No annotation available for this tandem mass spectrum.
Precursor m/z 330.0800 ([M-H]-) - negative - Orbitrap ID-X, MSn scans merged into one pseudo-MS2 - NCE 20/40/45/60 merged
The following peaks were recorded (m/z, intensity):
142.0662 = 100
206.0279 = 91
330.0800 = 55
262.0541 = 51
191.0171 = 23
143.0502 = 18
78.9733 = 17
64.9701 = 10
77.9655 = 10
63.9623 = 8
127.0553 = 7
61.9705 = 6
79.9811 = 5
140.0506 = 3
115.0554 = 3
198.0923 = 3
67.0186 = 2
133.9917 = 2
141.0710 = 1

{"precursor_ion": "C17H16NO4S-", "fragments": "262.0541 C13H12NO3S-; 206.0279 C10H8NO2S-; 191.0171 C10H7O2S-; 127.0553 C10H7-; 78.9733 HNO2S-; 77.9655 NO2S-; 64.9701 HO2S-; 63.9623 O2S-", "formula": "C17H17NO4S", "smiles": "CC(O)(CNS(=O)(=O)c1cccc2ccccc12)c1ccco1"}
